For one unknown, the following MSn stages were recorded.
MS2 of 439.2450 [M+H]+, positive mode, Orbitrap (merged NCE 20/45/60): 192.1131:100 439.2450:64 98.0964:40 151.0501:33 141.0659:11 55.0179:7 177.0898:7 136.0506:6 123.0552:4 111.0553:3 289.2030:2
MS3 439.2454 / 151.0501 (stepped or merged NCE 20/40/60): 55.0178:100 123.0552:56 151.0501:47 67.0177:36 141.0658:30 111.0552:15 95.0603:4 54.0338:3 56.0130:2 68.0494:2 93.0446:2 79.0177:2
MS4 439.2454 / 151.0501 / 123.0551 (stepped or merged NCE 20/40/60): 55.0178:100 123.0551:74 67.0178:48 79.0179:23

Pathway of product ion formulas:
C23H31N6O3+, minus C16H24N4O gives C7H7N2O2+, minus CO gives C6H7N2O+
Which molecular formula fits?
C23H30N6O3
Elucidated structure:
Cc1cc(=O)n(CC(=O)N2CCC(COc3ccc4nc(C(C)(C)C)cn4n3)CC2)cn1
